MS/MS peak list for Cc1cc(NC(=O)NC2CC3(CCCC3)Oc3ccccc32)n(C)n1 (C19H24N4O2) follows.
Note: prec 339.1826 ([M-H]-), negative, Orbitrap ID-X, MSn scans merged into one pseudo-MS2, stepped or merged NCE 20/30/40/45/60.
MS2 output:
x=40.0191 y=5 (C2H2N-) / x=65.0144 y=7 (C3HN2-) / x=65.0396 y=6 (C5H5-) / x=66.0348 y=4 (C4H4N-) / x=81.0458 y=2 (C4H5N2-) / x=93.0346 y=40 (C6H5O-) / x=95.0489 y=100 (C4H5N3-) / x=108.0567 y=10 (C5H6N3-) / x=110.0723 y=68 (C5H8N3-) / x=118.0299 y=23 (C7H4NO-) / x=119.0503 y=3 (C8H7O-) / x=120.0455 y=26 (C7H6NO-) / x=185.0973 y=6 (C13H13O-) / x=202.1237 y=21 (C13H16NO-)
